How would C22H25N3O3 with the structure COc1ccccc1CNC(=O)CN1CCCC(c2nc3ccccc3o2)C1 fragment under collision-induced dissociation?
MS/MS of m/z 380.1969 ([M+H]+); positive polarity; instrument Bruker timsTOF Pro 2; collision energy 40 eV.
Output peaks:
70.0654/3
91.0545/14
93.0702/4
96.0813/6
121.0654/24
146.0610/39
172.0765/17
186.0924/7
215.1189/100
